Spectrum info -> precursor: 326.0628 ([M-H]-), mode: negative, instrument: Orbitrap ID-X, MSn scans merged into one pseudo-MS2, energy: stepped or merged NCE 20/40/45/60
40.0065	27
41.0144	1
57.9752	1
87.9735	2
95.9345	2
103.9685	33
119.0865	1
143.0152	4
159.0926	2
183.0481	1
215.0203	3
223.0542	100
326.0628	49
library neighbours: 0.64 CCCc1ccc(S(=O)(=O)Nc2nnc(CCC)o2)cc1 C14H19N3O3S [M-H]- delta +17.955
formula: C13H17N3O3S2
smiles: COCc1nnc(NS(=O)(=O)c2c(C)cc(C)cc2C)s1
name: N-[5-(methoxymethyl)-1,3,4-thiadiazol-2-yl]-2,4,6-trimethylbenzenesulfonamide
